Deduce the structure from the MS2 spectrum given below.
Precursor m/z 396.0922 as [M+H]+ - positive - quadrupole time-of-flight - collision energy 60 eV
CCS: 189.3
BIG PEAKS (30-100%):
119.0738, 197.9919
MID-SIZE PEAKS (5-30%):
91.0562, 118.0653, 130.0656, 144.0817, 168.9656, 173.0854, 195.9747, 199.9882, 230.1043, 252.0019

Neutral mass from [M+H]+: 396.0922 - 1.0073 = 395.0849 Da.
The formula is C17H22BrN3O3 (+1.2 ppm, RDBE 8).
Main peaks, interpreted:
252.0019 C11H11BrNO+, loss of C6H12N2O2
197.9919 C8H9BrN+, loss of C9H14N2O3
173.0854 C11H11NO+, loss of C6H12BrN2O2
168.9656 C7H6Br+, loss of C10H17N3O3
144.0817 C10H10N+, loss of C7H13BrN2O3
130.0656 C9H8N+, loss of C8H15BrN2O3
119.0738 C8H9N+, loss of C9H14BrN2O3
118.0653 C8H8N+, loss of C9H15BrN2O3
91.0562 C7H7+, loss of C10H16BrN3O3
Observed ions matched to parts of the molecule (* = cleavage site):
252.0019 *C1CC(=O)N(c2ccc(Br)c(C)c2)C1
197.9919 *CN(*)c1ccc(Br)c(C)c1
173.0854 *c1ccc(N2CC(*)CC2=O)cc1C
168.9656 *c1ccc(Br)c(C)c1
All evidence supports C17H22BrN3O3 with the connectivity CCCNC(=O)CNC(=O)C1CC(=O)N(c2ccc(Br)c(C)c2)C1.
